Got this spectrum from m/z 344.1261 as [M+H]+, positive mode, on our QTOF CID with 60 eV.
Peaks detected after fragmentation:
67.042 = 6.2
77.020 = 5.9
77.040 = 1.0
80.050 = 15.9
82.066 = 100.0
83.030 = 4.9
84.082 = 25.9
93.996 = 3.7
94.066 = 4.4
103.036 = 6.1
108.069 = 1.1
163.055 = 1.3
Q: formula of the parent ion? C12H21F3N3O3S+. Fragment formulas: 84.082 C5H10N+, 82.066 C5H8N+, 67.042 C4H5N+. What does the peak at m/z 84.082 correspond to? C5H10N+. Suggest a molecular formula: C12H20F3N3O3S. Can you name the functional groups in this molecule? amide, sulfonamide, piperidine, trifluoromethyl. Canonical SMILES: CNS(=O)(=O)N1CCC(C(=O)NC(C2CC2)C(F)(F)F)CC1.
